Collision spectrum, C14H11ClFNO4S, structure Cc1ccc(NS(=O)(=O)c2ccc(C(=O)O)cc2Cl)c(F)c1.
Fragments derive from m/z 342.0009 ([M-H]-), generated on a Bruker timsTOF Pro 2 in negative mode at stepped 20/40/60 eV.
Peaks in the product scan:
mass/charge;rel_int;label
103.043;4.1;C7H5N-
104.051;3.4;C7H6N-
123.049;5.9;C7H6FN-
124.057;41.6;C7H7FN-
178.067;3.6;
197.065;2.7;
198.073;6.8;
214.044;6.3;
234.050;8.6;
262.035;2.1;C13H9FNO2S-
298.011;100.0;C13H10ClFNO2S-
342.002;8.7;C14H10ClFNO4S-
